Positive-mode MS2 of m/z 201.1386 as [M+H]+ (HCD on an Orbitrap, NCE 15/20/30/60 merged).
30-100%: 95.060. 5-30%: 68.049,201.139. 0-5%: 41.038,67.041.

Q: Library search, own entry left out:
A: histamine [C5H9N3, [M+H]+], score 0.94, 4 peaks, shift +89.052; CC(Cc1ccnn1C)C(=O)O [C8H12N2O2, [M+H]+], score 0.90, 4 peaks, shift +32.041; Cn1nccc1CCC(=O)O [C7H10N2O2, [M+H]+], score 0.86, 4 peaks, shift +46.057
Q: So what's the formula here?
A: C13H16N2
Q: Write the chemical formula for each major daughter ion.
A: 95.060 C5H7N2+
Q: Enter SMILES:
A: c1ccc(C)c(C)c1C(C)c1cnc[nH]1
Q: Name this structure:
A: 4-[(1S)-1-(2,3-dimethylphenyl)ethyl]-1H-imidazole
